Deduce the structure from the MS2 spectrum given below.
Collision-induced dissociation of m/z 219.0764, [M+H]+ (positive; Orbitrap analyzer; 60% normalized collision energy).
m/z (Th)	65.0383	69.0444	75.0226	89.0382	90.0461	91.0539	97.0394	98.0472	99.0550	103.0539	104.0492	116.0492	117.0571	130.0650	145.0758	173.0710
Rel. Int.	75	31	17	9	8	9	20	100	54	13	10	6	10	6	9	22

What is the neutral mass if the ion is [M+H]+? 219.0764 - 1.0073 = 218.0691 Da.
My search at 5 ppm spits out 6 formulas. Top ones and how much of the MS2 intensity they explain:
C11H10N2O3 -0.1 ppm, 100%
C9H12F2N2S +0.9 ppm, 45%
C8H14ClF3O +2.7 ppm, 0%
C6H11ClN6O +3.8 ppm, 70%
m/z 173.0710 cannot arise from C6H11ClN6O, but from C11H10N2O3 it is readily C10H9N2O+.
In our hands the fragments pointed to C11H10N2O3: -0.1 ppm, RDBE 8.
Given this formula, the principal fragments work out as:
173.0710 C10H9N2O+, loss of formic acid (or H2O + CO) (CH2O2)
99.0550 C4H7N2O+, loss of C7H4O2
98.0472 C4H6N2O+, loss of C7H5O2
69.0444 C3H5N2+, loss of C8H6O3
65.0383 C5H5+, loss of C6H6N2O3
Structural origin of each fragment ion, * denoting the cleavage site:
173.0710 *c1cccc(Oc2nccn2C)c1
99.0550 *Oc1nccn1C
98.0472 *Oc1nccn1C
69.0444 *c1nccn1*
Our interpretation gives 3-[(1-methyl-1h-imidazol-2-yl)oxy]benzoic acid (C11H10N2O3): c1(Oc2nccn2C)cccc(C(=O)O)c1
